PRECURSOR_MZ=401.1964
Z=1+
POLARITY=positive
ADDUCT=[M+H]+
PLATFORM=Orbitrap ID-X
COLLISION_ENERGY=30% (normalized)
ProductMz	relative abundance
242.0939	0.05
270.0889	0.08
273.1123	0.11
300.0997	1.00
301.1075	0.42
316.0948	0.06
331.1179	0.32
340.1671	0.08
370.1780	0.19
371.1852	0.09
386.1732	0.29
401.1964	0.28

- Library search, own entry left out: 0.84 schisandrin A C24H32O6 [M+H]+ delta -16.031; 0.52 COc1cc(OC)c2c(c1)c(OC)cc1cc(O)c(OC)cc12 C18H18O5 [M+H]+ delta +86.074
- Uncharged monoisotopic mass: 400.1886
- Candidate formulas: C23H28O6 (+1.3 ppm), C24H24N4O2 (-2.0 ppm), C18H35Cl2FN2S (+2.3 ppm), C13H29FN6O5S (-3.2 ppm), C21H33FO2S2 (-3.7 ppm); 52 CHNOPSFCl formulas within 5 ppm
- Which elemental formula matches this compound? C23H28O6
- State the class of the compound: Hydrolyzable tannins
- Which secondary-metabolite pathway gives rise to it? Shikimates and Phenylpropanoids > Lignans > Dibenzocyclooctadienes lignans
- Putative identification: Schisandrin B
- Structure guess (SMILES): CC1Cc2cc(OC)c(OC)c(OC)c2-c2c(cc3c(c2OC)OCO3)CC1C
- Detected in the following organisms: Schisandra chinensis, Schisandra sphenanthera, Schisandra rubriflora, Schisandra propinqua and others
